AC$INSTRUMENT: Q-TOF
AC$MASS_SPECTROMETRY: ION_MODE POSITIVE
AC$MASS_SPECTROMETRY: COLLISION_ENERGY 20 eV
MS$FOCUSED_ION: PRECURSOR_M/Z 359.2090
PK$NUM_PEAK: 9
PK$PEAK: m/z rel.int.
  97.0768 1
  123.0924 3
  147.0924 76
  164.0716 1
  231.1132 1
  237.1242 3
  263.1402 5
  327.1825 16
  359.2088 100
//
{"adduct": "[M+H]+", "neutral_mass": "358.2005", "precursor_ion": "C19H27N4O3+", "formula": "C19H26N4O3", "rdbe": "9", "smiles": "n1c(C2CC(OC)CN2C(=O)c2cc(O)nc(C(C)C)c2)[nH]c(C)c1C"}
